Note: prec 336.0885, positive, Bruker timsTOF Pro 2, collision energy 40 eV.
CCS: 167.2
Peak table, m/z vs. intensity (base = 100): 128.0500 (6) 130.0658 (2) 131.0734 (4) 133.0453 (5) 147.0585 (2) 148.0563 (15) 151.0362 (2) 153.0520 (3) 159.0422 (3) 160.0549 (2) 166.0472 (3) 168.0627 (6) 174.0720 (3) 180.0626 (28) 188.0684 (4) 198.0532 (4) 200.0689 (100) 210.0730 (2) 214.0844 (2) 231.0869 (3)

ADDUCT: [M+H]+
FORMULA: C14H16F3NO3S
SMILES: O=S(=O)(C1CC1)N1CCOC(c2ccccc2C(F)(F)F)C1
